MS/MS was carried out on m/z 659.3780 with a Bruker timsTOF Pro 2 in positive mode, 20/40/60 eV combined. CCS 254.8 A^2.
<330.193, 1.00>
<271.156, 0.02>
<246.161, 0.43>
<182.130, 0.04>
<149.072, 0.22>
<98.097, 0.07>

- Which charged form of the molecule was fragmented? [2M+H]+
- Which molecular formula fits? C17H23N5O2
- Ion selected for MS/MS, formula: C34H47N10O4+
- Annotated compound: 3-[2-(5-methyl-1,2,4-oxadiazol-3-yl)azepane-1-carbonyl]-4,5,6,7-tetrahydro-2H-indazole
- Identify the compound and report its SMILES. Cc1nc(C2CCCCCN2C(=O)c2[nH]nc3c2CCCC3)no1
